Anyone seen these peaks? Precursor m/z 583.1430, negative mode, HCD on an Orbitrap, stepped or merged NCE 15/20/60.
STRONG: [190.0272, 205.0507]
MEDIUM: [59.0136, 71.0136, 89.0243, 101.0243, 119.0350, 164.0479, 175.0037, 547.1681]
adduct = [M+Cl]-
neutral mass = 548.1741
candidate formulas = C23H32O15 (-1.0 ppm), C27H36Cl2F2O3S (+1.0 ppm), C22H39Cl2FN2O4S2 (+4.3 ppm); 303 CHNOPSFCl formulas within 5 ppm
formula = C23H32O15
fragments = 547.1681 C23H31O15-, 205.0507 C11H9O4-, 190.0272 C10H6O4-, 89.0243 C3H5O3-, 59.0136 C2H3O2-
class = Hydroxycinnamic acids and derivatives
smiles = COc1cc(C=CC(=O)OC2C(O)C(CO)OC2(CO)OC2OC(CO)C(O)C(O)C2O)cc(OC)c1O
name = Sibiricose A6
reported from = Polygala tenuifolia, Polygala sibirica, Asemeia floribunda and others
